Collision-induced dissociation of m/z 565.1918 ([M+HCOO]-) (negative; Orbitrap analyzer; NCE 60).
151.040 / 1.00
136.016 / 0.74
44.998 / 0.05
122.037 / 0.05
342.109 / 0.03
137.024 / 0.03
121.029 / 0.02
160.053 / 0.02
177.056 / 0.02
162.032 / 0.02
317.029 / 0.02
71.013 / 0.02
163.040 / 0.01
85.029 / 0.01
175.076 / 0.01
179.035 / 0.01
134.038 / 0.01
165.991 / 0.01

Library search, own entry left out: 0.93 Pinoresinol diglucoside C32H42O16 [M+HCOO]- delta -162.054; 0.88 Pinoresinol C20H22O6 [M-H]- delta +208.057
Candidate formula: C26H32O11
Name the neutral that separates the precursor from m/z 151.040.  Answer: C19H26O10
Compound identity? Symplocosin
Enter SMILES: COc1cc(C2OCC3C(c4ccc(OC5OC(CO)C(O)C(O)C5O)c(OC)c4)OCC23)ccc1O
Biological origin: Cistanche tubulosa, Cistanche phelypaea and 14 more
